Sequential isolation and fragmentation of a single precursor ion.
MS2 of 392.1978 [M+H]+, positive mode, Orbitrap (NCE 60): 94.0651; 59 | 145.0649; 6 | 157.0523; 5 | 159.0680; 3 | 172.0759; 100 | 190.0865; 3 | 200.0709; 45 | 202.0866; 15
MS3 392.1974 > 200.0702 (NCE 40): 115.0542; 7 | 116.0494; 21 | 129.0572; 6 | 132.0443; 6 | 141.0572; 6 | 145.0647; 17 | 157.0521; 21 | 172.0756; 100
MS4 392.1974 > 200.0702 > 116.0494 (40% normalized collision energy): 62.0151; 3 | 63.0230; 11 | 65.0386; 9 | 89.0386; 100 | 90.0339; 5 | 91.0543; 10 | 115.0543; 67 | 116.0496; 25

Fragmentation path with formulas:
C23H26N3O3+ -(C11H16N2O)-> C12H10NO2+ -(C4H4O2)-> C8H6N+
What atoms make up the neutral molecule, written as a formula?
C23H25N3O3
Give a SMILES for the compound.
COc1ccc2cc(C(=O)N3CCC(O)(Cc4ccncc4)CC3)c(C)nc2c1
